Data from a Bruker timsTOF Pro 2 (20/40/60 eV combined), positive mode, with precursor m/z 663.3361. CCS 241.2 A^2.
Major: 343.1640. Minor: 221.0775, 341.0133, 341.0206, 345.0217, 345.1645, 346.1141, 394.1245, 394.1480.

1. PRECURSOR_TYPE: [2M+Na]+
2. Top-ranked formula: C17H24N2O4
3. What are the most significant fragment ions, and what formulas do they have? 343.1640 C17H24N2NaO4+
